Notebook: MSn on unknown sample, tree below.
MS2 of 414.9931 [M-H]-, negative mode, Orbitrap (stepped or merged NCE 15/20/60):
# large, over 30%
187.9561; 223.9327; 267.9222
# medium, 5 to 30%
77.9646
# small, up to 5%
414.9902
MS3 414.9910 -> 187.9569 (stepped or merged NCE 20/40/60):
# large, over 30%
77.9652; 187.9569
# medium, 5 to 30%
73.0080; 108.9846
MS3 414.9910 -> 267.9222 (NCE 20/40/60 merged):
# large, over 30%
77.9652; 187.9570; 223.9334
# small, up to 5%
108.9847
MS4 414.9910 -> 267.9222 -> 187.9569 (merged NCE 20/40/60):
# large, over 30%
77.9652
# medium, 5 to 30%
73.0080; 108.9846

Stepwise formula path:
C16H13Cl2N2O5S- -(C10H10ClNO3)-> C6H3ClNO2S-
C16H13Cl2N2O5S- -(C9H9NO)-> C7H4Cl2NO4S- -(CHClO2)-> C6H3ClNO2S-
formula: C16H14Cl2N2O5S
class: Benzenoids > Benzene and substituted derivatives > Benzoic acids and derivatives
name: 2-(benzoylamino)ethyl 5-(aminosulfonyl)-2,4-dichlorobenzoate
smiles: c1ccccc1C(=O)NCCOC(=O)c1cc(S(N)(=O)=O)c(Cl)cc1Cl
